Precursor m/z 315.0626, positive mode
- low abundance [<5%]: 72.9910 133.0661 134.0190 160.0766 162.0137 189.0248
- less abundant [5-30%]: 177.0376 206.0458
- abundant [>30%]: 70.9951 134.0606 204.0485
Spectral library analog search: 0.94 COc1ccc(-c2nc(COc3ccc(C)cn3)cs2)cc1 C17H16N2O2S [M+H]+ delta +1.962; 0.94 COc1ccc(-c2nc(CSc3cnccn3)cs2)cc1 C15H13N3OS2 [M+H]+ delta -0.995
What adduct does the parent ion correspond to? [M+H]+
Formula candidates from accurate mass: C8H16ClFN6S2 (+0.9 ppm), C16H14N2OS2 (+1.8 ppm), C11H14F4N2S2 (+6.0 ppm); 83 CHNOPSFCl formulas within 10 ppm
Best-fit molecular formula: C16H14N2OS2
Interpreted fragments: 204.0485 C11H10NOS+; 189.0248 C10H7NOS+
Rings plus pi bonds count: 11
Annotated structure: COc1ccc(-c2nc(CSc3ccccn3)cs2)cc1
Instrument: Bruker timsTOF Pro 2
Collision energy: 40 eV
CCS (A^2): 168.1
